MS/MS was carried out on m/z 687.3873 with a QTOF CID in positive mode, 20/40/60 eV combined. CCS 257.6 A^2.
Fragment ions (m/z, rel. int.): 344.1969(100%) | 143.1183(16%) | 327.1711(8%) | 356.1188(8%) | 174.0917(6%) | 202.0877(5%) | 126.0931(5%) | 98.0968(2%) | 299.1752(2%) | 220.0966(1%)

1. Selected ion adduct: [2M+H]+
2. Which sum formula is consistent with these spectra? C19H25N3O3
3. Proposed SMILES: CC1CCC(C(N)=O)CN1C(=O)Cc1ccc(N2CCCC2=O)cc1
